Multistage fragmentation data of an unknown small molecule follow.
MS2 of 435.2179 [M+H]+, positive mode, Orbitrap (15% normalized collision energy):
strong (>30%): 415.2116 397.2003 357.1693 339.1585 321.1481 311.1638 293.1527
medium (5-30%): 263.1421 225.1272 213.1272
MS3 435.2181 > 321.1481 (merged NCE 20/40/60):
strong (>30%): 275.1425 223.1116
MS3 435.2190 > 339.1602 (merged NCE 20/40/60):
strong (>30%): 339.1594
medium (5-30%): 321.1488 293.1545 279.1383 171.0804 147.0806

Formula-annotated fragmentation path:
C24H32FO6+ -(C3H11FO3)-> C21H21O3+
C24H32FO6+ -(C6H8O)-> C18H24FO5+
Formula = C24H31FO6
Class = Lipids and lipid-like molecules > Steroids and steroid derivatives > Hydroxysteroids
Smiles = CC1(C)OC2CC3C4CCC5=CC(=O)C=CC5(C)C4(F)C(O)CC3(C)C2(C(=O)CO)O1
Name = Triamcinolone acetonide
